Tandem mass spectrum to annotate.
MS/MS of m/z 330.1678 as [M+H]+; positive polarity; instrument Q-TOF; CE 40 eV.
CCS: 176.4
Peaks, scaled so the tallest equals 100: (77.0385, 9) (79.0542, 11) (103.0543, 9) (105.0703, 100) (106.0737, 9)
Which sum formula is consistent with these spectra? C17H22F3NO2. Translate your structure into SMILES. O=C(COCCc1ccccc1)NC1CCC(C(F)(F)F)CC1.
